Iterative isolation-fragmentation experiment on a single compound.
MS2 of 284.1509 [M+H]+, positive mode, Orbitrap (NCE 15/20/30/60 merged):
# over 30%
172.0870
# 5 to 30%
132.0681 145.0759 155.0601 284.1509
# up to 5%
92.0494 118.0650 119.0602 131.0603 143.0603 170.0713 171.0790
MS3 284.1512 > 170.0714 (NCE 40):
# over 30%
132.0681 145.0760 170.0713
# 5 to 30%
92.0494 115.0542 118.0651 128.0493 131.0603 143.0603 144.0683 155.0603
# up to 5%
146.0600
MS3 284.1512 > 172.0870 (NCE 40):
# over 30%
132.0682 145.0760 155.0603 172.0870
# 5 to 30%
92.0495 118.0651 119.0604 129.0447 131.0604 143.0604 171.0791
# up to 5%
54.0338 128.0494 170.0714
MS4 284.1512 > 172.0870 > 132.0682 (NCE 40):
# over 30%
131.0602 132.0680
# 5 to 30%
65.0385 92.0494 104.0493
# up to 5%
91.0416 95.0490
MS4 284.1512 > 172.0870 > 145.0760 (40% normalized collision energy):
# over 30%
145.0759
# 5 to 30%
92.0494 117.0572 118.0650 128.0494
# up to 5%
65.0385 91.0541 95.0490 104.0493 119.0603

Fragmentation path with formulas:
C15H18N5O+ -(C5H10N2O)-> C10H8N3+
C15H18N5O+ -(C5H8N2O)-> C10H10N3+ -(C2H2N)-> C8H8N2+
C15H18N5O+ -(C5H8N2O)-> C10H10N3+ -(CHN)-> C9H9N2+
Q: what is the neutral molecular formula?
C15H17N5O
Compound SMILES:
CC(C)c1noc(CNc2ccccc2-n2cccn2)n1
